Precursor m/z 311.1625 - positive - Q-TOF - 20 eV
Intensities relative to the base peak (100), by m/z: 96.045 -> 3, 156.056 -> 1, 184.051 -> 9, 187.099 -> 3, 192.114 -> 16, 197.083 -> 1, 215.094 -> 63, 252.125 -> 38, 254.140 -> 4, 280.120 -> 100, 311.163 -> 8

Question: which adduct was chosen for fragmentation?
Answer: [M+H]+
Question: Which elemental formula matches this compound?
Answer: C16H18N6O
Question: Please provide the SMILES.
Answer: Cc1c(C2C(Nc3ccc(C#N)cn3)CC(=O)N2C)cnn1C
